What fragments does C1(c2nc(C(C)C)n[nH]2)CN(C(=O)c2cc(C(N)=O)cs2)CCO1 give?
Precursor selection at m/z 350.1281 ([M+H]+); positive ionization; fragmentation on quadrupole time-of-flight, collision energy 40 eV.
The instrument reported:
[110.9902,6] (C5H3OS+)
[135.9856,6] (C6H2NOS+)
[138.9853,6] (C6H3O2S+)
[152.0823,3] (C7H10N3O+)
[153.0118,7] (C6H5N2OS+)
[153.9960,100] (C6H4NO2S+)
[197.0381,6] (C8H9N2O2S+)
[198.0223,4] (C8H8NO3S+)
[218.0748,4]
[234.0699,3]
[239.0488,3] (C10H11N2O3S+)
[246.0695,8] (C12H12N3OS+)
[261.0808,9] (C12H13N4OS+)
[262.0686,7]
[279.0915,3] (C12H15N4O2S+)
[333.1017,4] (C15H17N4O3S+)
Collision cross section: 182.3
